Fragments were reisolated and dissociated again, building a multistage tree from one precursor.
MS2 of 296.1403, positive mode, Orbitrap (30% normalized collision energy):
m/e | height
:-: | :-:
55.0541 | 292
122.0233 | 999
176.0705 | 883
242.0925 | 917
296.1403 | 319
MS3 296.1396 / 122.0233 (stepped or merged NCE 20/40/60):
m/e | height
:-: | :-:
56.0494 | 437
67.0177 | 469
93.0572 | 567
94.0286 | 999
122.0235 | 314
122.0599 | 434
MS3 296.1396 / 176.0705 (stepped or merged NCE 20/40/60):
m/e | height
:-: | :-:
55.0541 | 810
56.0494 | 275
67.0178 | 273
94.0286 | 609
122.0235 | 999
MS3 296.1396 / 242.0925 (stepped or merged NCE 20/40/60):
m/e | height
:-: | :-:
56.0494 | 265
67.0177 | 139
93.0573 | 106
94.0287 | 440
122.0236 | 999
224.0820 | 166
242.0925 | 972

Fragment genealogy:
C17H18N3O2+, minus C11H14N2 gives C6H4NO2+
C17H18N3O2+, minus C7H8N2 gives C10H10NO2+
C17H18N3O2+, minus C4H6 gives C13H12N3O2+
{"adduct": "[M+H-H2O]+", "formula": "C17H19N3O3", "smiles": "O=C(NCC(O)c1ccccn1)c1ccnc(OCC2CC2)c1"}
